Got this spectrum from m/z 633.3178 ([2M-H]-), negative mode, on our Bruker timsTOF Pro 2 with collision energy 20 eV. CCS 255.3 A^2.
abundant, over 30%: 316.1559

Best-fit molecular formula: C18H23NO4
Main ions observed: 316.1559 C18H22NO4-
RDB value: 8
